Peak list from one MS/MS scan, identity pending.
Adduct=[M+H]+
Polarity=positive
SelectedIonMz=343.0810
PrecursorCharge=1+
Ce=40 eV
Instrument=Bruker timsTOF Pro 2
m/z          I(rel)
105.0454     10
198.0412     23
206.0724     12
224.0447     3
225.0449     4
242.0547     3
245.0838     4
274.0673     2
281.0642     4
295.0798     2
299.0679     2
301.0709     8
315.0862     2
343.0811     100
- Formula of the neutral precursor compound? C17H9F3N4O
- Structural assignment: N#Cc1cccc(Oc2cc(C(F)(F)F)nc(-c3cccnc3)n2)c1
- Give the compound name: 3-{[2-(pyridin-3-yl)-6-(trifluoromethyl)pyrimidin-4-yl]oxy}benzonitrile
